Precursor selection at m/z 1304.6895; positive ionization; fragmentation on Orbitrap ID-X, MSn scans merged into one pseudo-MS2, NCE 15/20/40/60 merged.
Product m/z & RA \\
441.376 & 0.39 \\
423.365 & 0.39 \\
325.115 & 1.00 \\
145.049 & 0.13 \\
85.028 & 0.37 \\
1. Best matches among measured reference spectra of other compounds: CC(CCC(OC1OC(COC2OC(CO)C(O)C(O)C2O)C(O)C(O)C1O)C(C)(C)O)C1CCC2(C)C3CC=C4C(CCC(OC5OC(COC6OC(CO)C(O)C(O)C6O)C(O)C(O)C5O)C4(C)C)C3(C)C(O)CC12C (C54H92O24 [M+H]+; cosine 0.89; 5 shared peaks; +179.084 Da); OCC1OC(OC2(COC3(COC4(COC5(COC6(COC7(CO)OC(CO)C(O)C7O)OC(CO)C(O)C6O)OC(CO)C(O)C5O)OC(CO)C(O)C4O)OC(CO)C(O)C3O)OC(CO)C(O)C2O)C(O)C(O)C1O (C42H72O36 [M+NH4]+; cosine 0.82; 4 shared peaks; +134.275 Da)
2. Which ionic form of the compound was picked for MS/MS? [M+NH4]+
3. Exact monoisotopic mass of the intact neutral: 1286.6507
4. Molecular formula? C60H102O29
5. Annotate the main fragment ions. 325.115 C12H21O10+
6. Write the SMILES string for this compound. CC(CCC(OC1OC(COC2OC(CO)C(O)C(O)C2O)C(O)C(O)C1OC1OC(CO)C(O)C(O)C1O)C(C)(C)O)C1CCC2(C)C3CC=C4C(CCC(OC5OC(CO)C(OC6OC(CO)C(O)C(O)C6O)C(O)C5O)C4(C)C)C3(C)C(O)CC12C
7. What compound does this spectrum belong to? Isomogroside V
